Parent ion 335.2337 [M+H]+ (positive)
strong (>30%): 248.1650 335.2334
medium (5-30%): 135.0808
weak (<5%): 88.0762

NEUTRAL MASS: 334.2256
FORMULA: C19H30N2O3
FRAGMENTS: 248.1650 C15H22NO2+; 135.0808 C9H11O+
SMILES: CCOc1cccc(CNC(=O)CCC(C)(C)N2CCOCC2)c1
INSTRUMENT: Bruker timsTOF Pro 2
COLLISION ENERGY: 20 eV
CCS: 182.8
